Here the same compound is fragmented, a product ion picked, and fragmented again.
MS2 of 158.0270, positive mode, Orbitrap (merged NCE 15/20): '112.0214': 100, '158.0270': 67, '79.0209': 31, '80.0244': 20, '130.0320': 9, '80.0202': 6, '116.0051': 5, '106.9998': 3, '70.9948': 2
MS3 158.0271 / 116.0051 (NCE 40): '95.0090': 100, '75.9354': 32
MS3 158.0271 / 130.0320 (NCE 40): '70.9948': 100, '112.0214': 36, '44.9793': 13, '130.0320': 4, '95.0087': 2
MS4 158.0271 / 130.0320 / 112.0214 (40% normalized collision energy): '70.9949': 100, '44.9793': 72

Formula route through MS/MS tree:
C6H8NO2S+, minus CO gives C5H8NOS+, minus H2O gives C5H6NS+
Precursor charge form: [M+H]+. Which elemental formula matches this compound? C6H7NO2S. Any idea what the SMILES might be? Cc1nc(CC(=O)O)cs1.
